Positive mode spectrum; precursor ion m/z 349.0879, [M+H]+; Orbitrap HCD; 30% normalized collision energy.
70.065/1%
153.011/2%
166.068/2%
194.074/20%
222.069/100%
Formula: C16H17ClN4OS
Precursor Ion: C16H18ClN4OS+
Fragments: 222.069 C10H12N3OS+; 194.074 C9H12N3S+
Groups: amide, thioether, benzene ring, pyrrolidine, aryl chloride
Smiles: O=C(CSc1ccc(N2CCCC2)nn1)Nc1ccc(Cl)cc1
Name: N~1~-(4-CHLOROPHENYL)-2-{[6-(1-PYRROLIDINYL)-3-PYRIDAZINYL]SULFANYL}ACETAMIDE
